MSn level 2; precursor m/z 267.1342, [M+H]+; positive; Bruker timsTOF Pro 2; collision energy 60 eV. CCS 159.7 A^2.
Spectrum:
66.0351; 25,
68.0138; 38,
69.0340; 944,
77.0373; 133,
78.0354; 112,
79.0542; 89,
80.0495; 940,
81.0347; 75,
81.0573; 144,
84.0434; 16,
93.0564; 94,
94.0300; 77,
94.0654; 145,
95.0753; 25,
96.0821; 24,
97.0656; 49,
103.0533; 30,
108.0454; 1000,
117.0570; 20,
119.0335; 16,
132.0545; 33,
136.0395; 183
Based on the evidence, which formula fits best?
C13H18N2O4
Which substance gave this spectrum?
1-(5-cyclopropyl-1,3-oxazole-4-carbonyl)-5-(hydroxymethyl)-5-methylpyrrolidin-3-ol
Can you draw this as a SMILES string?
CC1(CO)CC(O)CN1C(=O)c1ncoc1C1CC1
